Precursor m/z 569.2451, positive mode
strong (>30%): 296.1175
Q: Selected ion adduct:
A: [2M+Na]+
Q: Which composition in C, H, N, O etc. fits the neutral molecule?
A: C15H16FN3O
Q: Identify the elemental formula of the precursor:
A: C30H32F2N6NaO2+
Q: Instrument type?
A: Bruker timsTOF Pro 2
Q: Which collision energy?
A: 40 eV
Q: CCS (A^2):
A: 255.6
